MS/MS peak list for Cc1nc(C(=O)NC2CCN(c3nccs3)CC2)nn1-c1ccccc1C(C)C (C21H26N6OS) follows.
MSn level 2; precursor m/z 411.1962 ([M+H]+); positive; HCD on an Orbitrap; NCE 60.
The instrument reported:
strong (>30%): 113.017 [C4H5N2S+]
medium (5-30%): 139.032 [C6H7N2S+] 167.064 [C8H11N2S+] 246.124
weak (<5%): 55.054 [C4H7+] 86.006 [C3H4NS+]
